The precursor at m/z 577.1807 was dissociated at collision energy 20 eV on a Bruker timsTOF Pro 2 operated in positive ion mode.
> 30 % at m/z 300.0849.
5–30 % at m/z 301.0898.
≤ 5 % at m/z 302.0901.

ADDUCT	[2M+Na]+
FORMULA	C14H15NO5
PRECURSOR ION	C28H30N2NaO10+
FRAGMENTS	300.0849 C14H15NNaO5+
